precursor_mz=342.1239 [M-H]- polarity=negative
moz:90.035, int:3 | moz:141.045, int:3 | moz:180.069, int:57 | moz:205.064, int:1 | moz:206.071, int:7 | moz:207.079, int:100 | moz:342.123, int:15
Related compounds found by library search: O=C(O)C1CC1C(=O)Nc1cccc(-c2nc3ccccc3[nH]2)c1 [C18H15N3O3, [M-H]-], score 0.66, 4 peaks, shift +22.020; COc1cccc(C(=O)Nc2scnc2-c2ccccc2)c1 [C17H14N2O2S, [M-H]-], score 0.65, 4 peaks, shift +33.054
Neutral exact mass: 343.1321
From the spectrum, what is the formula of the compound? C21H17N3O2
What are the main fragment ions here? 207.079 C13H9N3-; 206.071 C13H8N3-
Substructures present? aniline nitrogen; benzene ring; imidazole
Top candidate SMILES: c12ccc(CNc3cccc(-c4nc5ccccc5[nH]4)c3)cc1OCO2
Instrument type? Orbitrap ID-X, MSn scans merged into one pseudo-MS2
Collision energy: NCE 20/40/45/60 merged
